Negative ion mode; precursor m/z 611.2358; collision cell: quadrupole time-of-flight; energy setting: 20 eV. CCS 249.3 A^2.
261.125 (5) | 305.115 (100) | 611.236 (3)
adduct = [2M-H]-
formula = C15H18N2O5
fragments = 305.115 C15H17N2O5-, 261.125 C14H17N2O3-
groups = carboxylic acid, amide, pyridine
smiles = O=C(O)c1cccc(C(=O)NC2CCOC3(CCOC3)C2)n1
